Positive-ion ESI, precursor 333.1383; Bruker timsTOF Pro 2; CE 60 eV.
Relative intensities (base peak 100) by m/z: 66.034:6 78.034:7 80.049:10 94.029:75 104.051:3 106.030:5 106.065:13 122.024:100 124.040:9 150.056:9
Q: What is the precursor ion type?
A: [M+H]+
Q: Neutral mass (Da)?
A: 332.1307
Q: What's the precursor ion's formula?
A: C16H21N4O2S+
Q: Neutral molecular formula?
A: C16H20N4O2S
Q: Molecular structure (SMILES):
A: C(C)N1CCc2nc(NC(=O)c3cccnc3OCC)sc2C1
Q: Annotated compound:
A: 2-ethoxy-N-{5-ethyl-4H,5H,6H,7H-[1,3]thiazolo[5,4-c]pyridin-2-yl}pyridine-3-carboxamide
